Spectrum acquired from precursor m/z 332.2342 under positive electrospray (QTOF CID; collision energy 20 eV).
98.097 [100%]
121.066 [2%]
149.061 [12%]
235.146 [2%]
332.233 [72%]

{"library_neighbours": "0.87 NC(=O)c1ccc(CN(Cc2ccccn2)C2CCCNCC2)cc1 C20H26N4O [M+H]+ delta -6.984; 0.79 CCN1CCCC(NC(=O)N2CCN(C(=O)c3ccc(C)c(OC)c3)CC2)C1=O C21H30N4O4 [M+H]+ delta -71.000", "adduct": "[M+H]+", "neutral_mass": "331.2260", "formula": "C19H29N3O2", "fragments": "149.061 C9H9O2+; 98.097 C6H12N+", "groups": "amide, secondary amine, tertiary amine, benzene ring, piperidine, piperazine", "smiles": "CCOc1ccccc1C(=O)N1CCN(CC2CCNCC2)CC1"}
